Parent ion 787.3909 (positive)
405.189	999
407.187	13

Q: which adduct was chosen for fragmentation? [2M+Na]+. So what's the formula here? C21H26N4O3. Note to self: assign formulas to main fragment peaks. 405.189 C21H26N4NaO3+. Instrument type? Bruker timsTOF Pro 2. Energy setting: 60 eV. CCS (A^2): 276.5.
